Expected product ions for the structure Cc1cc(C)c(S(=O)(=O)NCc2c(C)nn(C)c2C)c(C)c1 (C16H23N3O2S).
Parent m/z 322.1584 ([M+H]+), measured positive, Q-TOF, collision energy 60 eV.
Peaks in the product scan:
> 77.039[6]
> 80.050[24]
> 81.057[5]
> 82.053[8]
> 82.066[37]
> 83.061[9]
> 91.055[24]
> 94.066[16]
> 96.081[16]
> 97.077[38]
> 103.055[4]
> 104.063[6]
> 107.061[23]
> 111.092[51]
> 117.071[5]
> 119.086[20]
> 121.077[21]
> 123.092[100]
> 124.088[35]
> 138.103[22]
CCS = 176.2
